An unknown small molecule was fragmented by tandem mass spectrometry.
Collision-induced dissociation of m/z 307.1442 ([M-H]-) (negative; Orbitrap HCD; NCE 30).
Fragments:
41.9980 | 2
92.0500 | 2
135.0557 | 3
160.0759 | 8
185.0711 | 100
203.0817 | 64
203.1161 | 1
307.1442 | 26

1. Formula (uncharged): C19H20N2O2
2. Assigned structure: O=C(NCCc1ccccc1)c1ccccc1NC(=O)C1CC1
